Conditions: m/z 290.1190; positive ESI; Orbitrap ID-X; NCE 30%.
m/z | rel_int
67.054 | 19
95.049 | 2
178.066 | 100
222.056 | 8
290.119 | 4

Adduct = [M+H]+
Neutral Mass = 289.1114
Candidate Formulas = C16H16FNO3 (+1.0 ppm), C9H22ClFN3O2P (-1.7 ppm), C10H22Cl2FN3O (-2.3 ppm), C13H17F2NO4 (-2.9 ppm), C11H17ClFN5O (+4.0 ppm); 16 CHNOPSFCl formulas within 5 ppm
Formula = C16H16FNO3
Fragments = 222.056 C11H9FNO3+, 178.066 C10H9FNO+, 67.054 C5H7+
Smiles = O=C(O)c1ccc(F)c2c1CN(C(=O)C1CC=CC1)CC2
